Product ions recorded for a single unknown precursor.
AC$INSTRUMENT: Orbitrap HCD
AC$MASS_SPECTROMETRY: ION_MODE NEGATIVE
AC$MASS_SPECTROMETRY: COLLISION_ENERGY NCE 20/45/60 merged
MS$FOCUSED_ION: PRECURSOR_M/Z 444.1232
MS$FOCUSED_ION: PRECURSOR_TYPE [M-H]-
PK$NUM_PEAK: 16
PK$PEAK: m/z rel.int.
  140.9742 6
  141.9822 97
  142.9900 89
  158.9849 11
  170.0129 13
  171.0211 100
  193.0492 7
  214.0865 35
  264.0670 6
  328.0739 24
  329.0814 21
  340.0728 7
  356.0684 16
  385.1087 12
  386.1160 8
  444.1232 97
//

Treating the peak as [M-H]- leaves a neutral of 444.1232 + 1.0073 = 445.1305 Da.
Of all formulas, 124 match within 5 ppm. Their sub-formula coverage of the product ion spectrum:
C23H20N5O3P +0.2 ppm, 93%
C12H25FN7O6PS -0.9 ppm, 96%
C16H24ClN7O4S +1.3 ppm, 95%
C23H24ClNO6 +2.8 ppm, 94%
C12H25FN7O6PS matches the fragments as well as C23H24ClNO6; still, the formula is C23H24ClNO6 (+2.8 ppm, RDBE 12).
Top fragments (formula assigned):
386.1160 C21H21ClNO4-, loss of C2H2O2
385.1087 C21H20ClNO4-, loss of C2H3O2
356.0684 C19H15ClNO4-, loss of C4H8O2
328.0739 C18H15ClNO3-, loss of C5H8O3
214.0865 C13H12NO2-, loss of C10H11ClO4
171.0211 C8H8ClO2-, loss of C15H15NO4
170.0129 C8H7ClO2-, loss of C15H16NO4
The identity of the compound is CCOc1cc(C2C3=C(CCCC3=O)NC3=C2C(=O)CCC3)cc(Cl)c1OCC(=O)O, formula C23H24ClNO6.
